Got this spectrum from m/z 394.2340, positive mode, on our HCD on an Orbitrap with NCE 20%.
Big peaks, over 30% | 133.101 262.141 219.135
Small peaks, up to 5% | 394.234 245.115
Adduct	[M+H]+
Candidate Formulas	C20H31N3O5 (+0.9 ppm), C18H33F2N3O2S (+1.4 ppm), C21H27N7O (-2.5 ppm); 23 CHNOPSFCl formulas within 5 ppm
Formula	C21H27N7O
Smiles	Cc1cc(C)cc(C(C)NC(=O)N2CCN(c3ncnc4c3cnn4C)CC2)c1
